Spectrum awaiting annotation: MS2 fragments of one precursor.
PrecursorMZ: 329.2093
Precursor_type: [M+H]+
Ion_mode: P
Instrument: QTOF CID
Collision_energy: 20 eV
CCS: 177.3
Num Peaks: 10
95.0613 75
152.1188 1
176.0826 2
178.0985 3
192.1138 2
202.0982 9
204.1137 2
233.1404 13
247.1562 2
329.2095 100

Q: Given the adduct [M+H]+, what is the neutral mass? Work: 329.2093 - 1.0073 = 328.2020 Da.
Against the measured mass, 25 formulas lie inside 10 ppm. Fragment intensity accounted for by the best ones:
C14H25FN6O2 -0.8 ppm, 100%
C17H24N6O +2.6 ppm, 100%
C16H28N2O5 +6.7 ppm, 88%
Result: C17H24N6O (+2.6 ppm, RDBE 9). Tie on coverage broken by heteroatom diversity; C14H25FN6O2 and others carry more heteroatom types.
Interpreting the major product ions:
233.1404 C12H17N4O+, loss of C5H8N2
202.0982 C11H12N3O+, loss of C6H13N3
178.0985 C9H12N3O+, loss of C8H13N3
95.0613 C5H7N2+, loss of C12H18N4O
The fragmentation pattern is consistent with CNC(=O)c1cccnc1N1CCCN(Cc2cnn(C)c2)CC1, formula C17H24N6O.
